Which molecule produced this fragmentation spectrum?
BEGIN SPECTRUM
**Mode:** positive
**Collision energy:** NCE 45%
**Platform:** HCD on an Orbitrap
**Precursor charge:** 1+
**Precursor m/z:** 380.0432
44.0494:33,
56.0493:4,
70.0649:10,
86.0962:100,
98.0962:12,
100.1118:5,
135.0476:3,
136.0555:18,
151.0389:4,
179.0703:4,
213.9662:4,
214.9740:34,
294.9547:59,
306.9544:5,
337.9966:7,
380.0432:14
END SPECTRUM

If [M+H]+ is correct, the neutral compound is 380.0432 - 1.0073 = 379.0359 Da.
Elemental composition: C13H19BrFN3O2S, -1.6 ppm, RDBE 5.
Fragment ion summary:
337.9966 C10H14BrFN3O2S+, loss of propene (C3H6)
306.9544 C9H9BrFN2O2S+, loss of C4H11N
294.9547 C8H9BrFN2O2S+, loss of C5H11N
213.9662 C8H6BrFN+, loss of C5H14N2O2S
100.1118 C6H14N+, loss of C7H6BrFN2O2S
98.0962 C6H12N+, loss of C7H8BrFN2O2S
86.0962 C5H12N+, loss of C8H8BrFN2O2S
70.0649 C4H8N+, loss of C9H12BrFN2O2S
44.0494 C2H6N+, loss of C11H14BrFN2O2S
Product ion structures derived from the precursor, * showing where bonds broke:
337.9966 *N1CCN(c2c(F)cc(S(N)(=O)=O)cc2Br)CC1
ID: CCCN1CCN(c2c(F)cc(S(N)(=O)=O)cc2Br)CC1  FORMULA: C13H19BrFN3O2S
